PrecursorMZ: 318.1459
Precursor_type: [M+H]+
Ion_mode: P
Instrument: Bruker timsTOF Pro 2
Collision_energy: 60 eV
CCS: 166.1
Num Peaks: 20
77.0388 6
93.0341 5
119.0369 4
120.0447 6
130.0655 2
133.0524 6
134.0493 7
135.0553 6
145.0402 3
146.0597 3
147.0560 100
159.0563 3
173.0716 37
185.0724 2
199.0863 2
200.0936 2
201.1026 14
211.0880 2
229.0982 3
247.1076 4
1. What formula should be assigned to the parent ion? C16H20N3O4+
2. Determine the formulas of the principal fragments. 201.1026 C12H13N2O+; 173.0716 C10H9N2O+; 147.0560 C8H7N2O+; 135.0553 C7H7N2O+; 134.0493 C7H6N2O+; 133.0524 C8H7NO+; 120.0447 C7H6NO+; 77.0388 C6H5+
3. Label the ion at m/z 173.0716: C10H9N2O+
4. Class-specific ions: 77.0388 = phenyl
5. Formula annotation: C16H19N3O4
6. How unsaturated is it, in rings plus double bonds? 9
7. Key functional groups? ester; amide; aniline nitrogen; benzene ring; piperidine
8. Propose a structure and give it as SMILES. CC(OC(=O)C1CCN(c2nc3ccccc3o2)CC1)C(N)=O
